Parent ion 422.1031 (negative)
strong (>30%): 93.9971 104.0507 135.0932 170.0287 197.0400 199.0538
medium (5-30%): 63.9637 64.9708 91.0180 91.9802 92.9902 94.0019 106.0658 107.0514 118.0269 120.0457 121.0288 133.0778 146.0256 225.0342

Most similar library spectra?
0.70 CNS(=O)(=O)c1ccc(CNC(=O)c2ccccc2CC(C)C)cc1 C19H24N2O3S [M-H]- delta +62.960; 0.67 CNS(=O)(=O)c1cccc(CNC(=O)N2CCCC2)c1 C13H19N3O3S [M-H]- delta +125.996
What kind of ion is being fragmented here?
[M+HCOO]-
So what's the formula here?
C17H19N3O5S
Parent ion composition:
C18H20N3O7S-
Give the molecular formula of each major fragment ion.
199.0538 C8H11N2O2S-, 170.0287 C7H8NO2S-, 135.0932 C8H11N2-, 104.0507 C7H6N-, 93.9971 CH4NO2S-
Structural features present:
sulfonamide, urea, benzene ring
Tentative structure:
CNS(=O)(=O)c1cccc(CNC(=O)NCc2ccc3c(c2)OCO3)c1
Instrument:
Bruker timsTOF Pro 2
Collision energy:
60 eV
Collision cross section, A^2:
193.5
